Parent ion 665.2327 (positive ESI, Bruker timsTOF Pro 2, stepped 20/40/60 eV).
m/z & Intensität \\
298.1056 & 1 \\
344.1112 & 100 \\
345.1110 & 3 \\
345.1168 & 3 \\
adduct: [2M+Na]+
neutral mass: 321.1212
formula: C16H19NO6
fragments: 344.1112 C16H19NNaO6+
smiles: CC(O)(CNC(=O)C1CC1c1ccc2c(c1)OCCO2)C(=O)O
